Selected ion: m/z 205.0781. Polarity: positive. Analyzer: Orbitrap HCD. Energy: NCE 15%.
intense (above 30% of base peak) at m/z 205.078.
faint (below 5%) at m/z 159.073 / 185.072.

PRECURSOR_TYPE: [M+H]+
Which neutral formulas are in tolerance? C8H10F2N2O2 (-1.0 ppm), C13H13Cl (+1.2 ppm), C9H14FO2P (-3.5 ppm); 5 CHNOPSFCl formulas within 5 ppm
Give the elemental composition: C8H10F2N2O2
Can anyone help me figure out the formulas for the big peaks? 185.072 C8H10FN2O2+; 159.073 C7H9F2N2+
What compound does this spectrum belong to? 2-[1-(difluoromethyl)-3,5-dimethyl-1H-pyrazol-4-yl]acetic acid
Enter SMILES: Cc1nn(C(F)F)c(C)c1CC(=O)O
